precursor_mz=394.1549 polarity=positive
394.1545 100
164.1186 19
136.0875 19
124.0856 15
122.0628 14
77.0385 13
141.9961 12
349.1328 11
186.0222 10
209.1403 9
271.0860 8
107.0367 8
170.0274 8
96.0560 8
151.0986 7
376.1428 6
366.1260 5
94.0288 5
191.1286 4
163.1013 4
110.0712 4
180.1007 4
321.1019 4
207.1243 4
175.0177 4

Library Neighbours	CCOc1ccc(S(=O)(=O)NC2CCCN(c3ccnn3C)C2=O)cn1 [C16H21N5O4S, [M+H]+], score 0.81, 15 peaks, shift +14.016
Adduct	[M+H]+
Candidate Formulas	C17H23N5O4S (+1.4 ppm), C12H21ClF5N7 (+2.3 ppm), C14H24ClF4N3O3 (+8.6 ppm); 118 CHNOPSFCl formulas within 10 ppm
Formula	C17H23N5O4S
Fragments	349.1328 C16H21N4O3S+, 271.0860 C10H15N4O3S+, 209.1403 C10H17N4O+, 186.0222 C7H8NO3S+, 164.1186 C9H14N3+, 141.9961 C5H4NO2S+, 136.0875 C7H10N3+, 124.0856 C6H10N3+
Neutral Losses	CH3NO (formamide (or NH3 + CO)) to 349.1328
Groups	lactam; sulfonamide; pyridine; pyrazole
Smiles	CCOc1ccc(S(=O)(=O)NC2CCCN(c3ccnn3CC)C2=O)cn1
Instrument	Bruker timsTOF Pro 2
Collision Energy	stepped 20/40/60 eV
Ccs	194.4
